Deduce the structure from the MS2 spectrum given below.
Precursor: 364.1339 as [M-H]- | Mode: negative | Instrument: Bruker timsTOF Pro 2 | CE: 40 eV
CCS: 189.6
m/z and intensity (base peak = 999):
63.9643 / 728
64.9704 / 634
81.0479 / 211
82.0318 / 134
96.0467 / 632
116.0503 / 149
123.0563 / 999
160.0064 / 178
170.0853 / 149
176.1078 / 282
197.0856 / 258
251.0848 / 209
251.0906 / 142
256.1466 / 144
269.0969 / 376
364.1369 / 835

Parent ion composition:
C17H22N3O4S-
Assigned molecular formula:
C17H23N3O4S
Identify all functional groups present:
tertiary amine, sulfonamide, benzene ring, morpholine
Structure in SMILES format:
Cc1noc(C)c1S(=O)(=O)NCc1ccc(CN2CCOCC2)cc1
